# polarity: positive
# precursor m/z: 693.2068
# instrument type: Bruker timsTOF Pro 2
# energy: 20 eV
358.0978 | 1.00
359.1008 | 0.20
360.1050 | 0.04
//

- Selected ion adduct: [2M+Na]+
- What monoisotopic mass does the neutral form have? 335.1081
- What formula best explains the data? C16H15F2N3O3
